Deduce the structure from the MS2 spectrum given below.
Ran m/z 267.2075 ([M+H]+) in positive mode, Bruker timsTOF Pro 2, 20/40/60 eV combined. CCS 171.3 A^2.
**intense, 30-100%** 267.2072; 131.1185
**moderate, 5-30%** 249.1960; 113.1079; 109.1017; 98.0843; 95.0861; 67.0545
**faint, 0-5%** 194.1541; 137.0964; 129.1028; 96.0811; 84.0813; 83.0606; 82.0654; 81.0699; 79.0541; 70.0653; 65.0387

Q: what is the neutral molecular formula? C15H26N2O2. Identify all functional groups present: amide, alcohol, tertiary amine, piperazine. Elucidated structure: C(C(=O)N1CCN(C)CC1CO)C1CC2CCC1C2. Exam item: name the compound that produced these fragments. 2-{bicyclo[2.2.1]heptan-2-yl}-1-[2-(hydroxymethyl)-4-methylpiperazin-1-yl]ethan-1-one.
